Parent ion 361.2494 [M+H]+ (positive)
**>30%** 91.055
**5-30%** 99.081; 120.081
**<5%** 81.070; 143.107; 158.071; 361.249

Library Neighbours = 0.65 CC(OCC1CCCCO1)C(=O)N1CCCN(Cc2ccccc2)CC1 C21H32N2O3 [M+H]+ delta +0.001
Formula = C21H32N2O3
Precursor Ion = C21H33N2O3+
Fragments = 120.081 C8H10N+; 99.081 C6H11O+; 91.055 C7H7+
Diagnostic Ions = 91.055 = benzyl/tropylium
Rdbe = 7
Name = N-[(1-benzyl-3-methylazetidin-3-yl)methyl]-2-[(oxan-2-yl)methoxy]propanamide
Smiles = c1(CN2CC(C)(CNC(=O)C(C)OCC3CCCCO3)C2)ccccc1
Instrument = Bruker timsTOF Pro 2
Collision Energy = 40 eV
Ccs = 185.3
